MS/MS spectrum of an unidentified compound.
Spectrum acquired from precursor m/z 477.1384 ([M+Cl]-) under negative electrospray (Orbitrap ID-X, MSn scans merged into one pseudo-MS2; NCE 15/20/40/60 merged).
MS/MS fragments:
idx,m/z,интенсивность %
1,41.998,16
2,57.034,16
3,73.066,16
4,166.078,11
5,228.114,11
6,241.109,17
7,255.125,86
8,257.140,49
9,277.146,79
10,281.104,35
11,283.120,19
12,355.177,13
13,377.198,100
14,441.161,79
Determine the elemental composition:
C19H27FN4O5S
Identify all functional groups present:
amide, aniline nitrogen, sulfonamide, carbamate, benzene ring, piperidine, aryl fluoride
Top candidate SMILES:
CN1c2cc(F)c(NC(=O)C3CCCN(C(=O)OC(C)(C)C)C3)cc2N(C)S1(=O)=O
